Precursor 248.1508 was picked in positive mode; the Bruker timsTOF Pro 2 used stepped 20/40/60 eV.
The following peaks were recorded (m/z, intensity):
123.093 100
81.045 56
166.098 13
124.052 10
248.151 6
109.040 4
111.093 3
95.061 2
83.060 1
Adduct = [M+H]+
Neutral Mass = 247.1433
Precursor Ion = C12H18N5O+
Fragments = 124.052 C5H6N3O+; 123.093 C7H11N2+; 111.093 C6H11N2+; 109.040 C5H5N2O+; 81.045 C4H5N2+
Formula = C12H17N5O
Rdbe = 7
Groups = pyrazole
Name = 3-cyclopropyl-N-[(1-propyl-1H-pyrazol-4-yl)methyl]-1,2,4-oxadiazol-5-amine
Smiles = CCCn1cc(CNc2nc(C3CC3)no2)cn1
